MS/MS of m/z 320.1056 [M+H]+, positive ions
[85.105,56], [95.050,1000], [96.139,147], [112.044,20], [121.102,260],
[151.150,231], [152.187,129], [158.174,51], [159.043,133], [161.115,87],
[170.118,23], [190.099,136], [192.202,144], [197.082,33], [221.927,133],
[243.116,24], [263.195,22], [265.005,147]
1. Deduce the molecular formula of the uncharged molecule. C17H18ClNO3
2. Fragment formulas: 159.043 C10H7O2+, 95.050 C6H7O+
3. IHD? 9
4. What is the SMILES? Cc1ccc(CN(C(=O)COc2ccccc2Cl)C2CC2)o1
5. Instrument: Bruker timsTOF Pro 2
6. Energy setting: 20/40/60 eV combined
7. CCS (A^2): 257.6
